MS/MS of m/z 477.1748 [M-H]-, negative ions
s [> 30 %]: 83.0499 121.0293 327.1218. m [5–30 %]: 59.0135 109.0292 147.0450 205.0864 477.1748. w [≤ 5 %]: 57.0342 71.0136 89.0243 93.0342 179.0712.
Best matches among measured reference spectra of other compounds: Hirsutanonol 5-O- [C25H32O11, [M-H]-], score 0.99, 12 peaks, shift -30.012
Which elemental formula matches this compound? C24H30O10
npclassifier: Shikimates and Phenylpropanoids > Diarylheptanoids > Linear diarylheptanoids
Substance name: Oregonin
Enter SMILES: O=C(CCc1ccc(O)c(O)c1)CC(CCc1ccc(O)c(O)c1)OC1OCC(O)C(O)C1O
Family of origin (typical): Betulaceae
Which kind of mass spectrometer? Orbitrap ID-X
CE: merged NCE 20/30/60
